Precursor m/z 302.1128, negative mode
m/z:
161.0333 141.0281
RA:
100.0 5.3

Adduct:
[M-H]-
Possible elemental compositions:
C14H20F2NO2P (+0.3 ppm), C13H16F3N3O2 (+2.0 ppm), C10H23ClFN3O2S (+5.7 ppm), C8H14F5N7 (-9.9 ppm); 32 CHNOPSFCl formulas within 10 ppm
Composition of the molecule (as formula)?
C13H16F3N3O2
Formula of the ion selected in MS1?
C13H15F3N3O2-
How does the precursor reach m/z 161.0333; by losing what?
C7H11NO2
rdbe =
6
Moieties:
alcohol, urea, pyridine, trifluoromethyl
Name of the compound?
3-[1-(hydroxymethyl)cyclopentyl]-1-[6-(trifluoromethyl)pyridin-3-yl]urea
Deduced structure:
O=C(Nc1ccc(C(F)(F)F)nc1)NC1(CO)CCCC1
Instrument:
Bruker timsTOF Pro 2
Energy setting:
20/40/60 eV combined
CCS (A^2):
176.1
